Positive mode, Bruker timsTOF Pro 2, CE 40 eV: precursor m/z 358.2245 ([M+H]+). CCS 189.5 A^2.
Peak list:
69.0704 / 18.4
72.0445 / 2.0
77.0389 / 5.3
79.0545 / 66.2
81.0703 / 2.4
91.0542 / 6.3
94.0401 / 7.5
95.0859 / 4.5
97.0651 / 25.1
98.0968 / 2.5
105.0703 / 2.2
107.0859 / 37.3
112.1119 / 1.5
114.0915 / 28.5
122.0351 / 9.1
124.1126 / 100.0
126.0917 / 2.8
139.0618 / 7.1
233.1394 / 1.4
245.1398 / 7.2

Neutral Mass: 357.2165
Precursor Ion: C19H28N5O2+
Fragments: 124.1126 C8H14N+; 114.0915 C6H12NO+; 107.0859 C8H11+; 97.0651 C6H9O+; 79.0545 C6H7+
Formula: C19H27N5O2
Rdbe: 9
Groups: amide, aniline nitrogen, pyrrolidine
Smiles: CC1CC(C(=O)N2CCC(NC(=O)c3nccnc3N)C23CCCC3)C1
